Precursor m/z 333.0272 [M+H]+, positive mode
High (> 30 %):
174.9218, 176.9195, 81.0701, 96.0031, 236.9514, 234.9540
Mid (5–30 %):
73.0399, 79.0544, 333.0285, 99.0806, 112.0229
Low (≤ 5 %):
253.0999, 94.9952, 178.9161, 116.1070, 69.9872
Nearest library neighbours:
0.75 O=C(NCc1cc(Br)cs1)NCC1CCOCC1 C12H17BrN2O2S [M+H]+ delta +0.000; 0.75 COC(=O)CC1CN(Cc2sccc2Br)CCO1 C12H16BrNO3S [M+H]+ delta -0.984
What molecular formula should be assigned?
C12H17BrN2O2S
Substructures:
alcohol, urea, thiophene, aryl bromide
Elucidated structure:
CC(CO)(NC(=O)NCc1ccc(Br)s1)C1CC1
Instrument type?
Bruker timsTOF Pro 2
Which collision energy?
stepped 20/40/60 eV
CCS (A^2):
164.3
